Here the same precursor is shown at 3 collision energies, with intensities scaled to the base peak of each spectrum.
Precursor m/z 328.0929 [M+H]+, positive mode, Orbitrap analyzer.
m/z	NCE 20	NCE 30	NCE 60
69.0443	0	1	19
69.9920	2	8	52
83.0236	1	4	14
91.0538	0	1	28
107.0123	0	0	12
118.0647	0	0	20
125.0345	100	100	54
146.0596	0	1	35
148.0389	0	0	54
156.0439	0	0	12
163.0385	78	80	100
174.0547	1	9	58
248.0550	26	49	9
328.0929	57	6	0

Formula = C16H13N3O5
Smiles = Cc1cc(NC(=O)c2cc(-c3ccc4c(c3)OCCO4)on2)no1
